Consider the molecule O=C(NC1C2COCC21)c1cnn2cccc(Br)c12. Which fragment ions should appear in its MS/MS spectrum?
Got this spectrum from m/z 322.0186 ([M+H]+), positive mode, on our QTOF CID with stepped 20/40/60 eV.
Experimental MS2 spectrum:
Product m/z  norm. int.  label
116.038  0.15  C7H4N2+
144.032  0.05  C8H4N2O+
167.945  0.03
194.956  0.10  C7H4BrN2+
222.951  1.00  C8H4BrN2O+
Ion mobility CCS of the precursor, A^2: 230.8
